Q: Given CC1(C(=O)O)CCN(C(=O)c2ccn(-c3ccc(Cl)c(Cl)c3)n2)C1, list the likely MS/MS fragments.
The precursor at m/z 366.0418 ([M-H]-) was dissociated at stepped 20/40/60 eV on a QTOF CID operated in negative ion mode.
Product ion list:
- Medium: 139.030, 183.973, 322.051
- Large: 159.973, 210.984, 366.041
